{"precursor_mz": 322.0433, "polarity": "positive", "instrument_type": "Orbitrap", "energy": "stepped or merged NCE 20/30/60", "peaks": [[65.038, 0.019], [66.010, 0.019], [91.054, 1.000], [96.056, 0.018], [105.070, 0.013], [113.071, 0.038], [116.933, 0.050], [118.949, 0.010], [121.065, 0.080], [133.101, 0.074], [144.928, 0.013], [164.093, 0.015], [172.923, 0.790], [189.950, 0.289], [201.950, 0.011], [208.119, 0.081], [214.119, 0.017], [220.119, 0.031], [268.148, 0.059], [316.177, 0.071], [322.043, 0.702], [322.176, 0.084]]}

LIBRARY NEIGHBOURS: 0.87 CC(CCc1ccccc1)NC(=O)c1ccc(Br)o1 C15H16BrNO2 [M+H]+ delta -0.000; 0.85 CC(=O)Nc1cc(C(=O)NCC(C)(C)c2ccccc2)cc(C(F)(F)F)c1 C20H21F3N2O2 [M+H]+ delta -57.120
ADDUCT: [M+H]+
FORMULA: C15H16BrNO2
DIAGNOSTIC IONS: 91.054 = benzyl/tropylium
SMILES: O=C(NCCCCc1ccccc1)c1ccc(Br)o1
